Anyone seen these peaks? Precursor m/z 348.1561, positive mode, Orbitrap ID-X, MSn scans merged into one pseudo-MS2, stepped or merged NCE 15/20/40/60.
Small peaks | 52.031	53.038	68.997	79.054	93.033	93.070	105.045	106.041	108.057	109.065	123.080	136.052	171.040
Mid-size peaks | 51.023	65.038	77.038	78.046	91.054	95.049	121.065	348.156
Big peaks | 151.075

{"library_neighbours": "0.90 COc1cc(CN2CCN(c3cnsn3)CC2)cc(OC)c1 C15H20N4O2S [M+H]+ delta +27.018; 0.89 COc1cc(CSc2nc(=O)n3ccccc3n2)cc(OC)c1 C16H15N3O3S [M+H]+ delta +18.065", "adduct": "[M+H]+", "formula": "C17H21N3O5", "diagnostic_ions": "91.054 = benzyl/tropylium, 77.038 = phenyl", "smiles": "CCOC(=O)c1cc(C(=O)NCc2cc(OC)cc(OC)c2)nn1C"}
